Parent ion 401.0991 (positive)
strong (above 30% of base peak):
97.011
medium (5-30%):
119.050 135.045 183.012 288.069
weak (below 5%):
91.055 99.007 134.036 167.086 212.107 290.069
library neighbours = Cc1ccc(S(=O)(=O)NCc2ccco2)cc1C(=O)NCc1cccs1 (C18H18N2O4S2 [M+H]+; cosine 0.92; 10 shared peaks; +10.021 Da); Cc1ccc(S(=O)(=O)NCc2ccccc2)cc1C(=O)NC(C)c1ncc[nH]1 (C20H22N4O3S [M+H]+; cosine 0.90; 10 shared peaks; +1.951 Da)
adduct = [M+H]+
candidate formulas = C13H25F4O3PS2 (-0.2 ppm), C20H20N2O3S2 (+0.7 ppm), C13H17F4N4O4P (-1.3 ppm); 214 CHNOPSFCl formulas within 10 ppm
formula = C20H20N2O3S2
smiles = c1ccc(CNC(=O)c2cc(S(=O)(=O)NCc3ccccc3)ccc2C)s1
instrument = Bruker timsTOF Pro 2
collision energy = 40 eV
ccs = 189.1
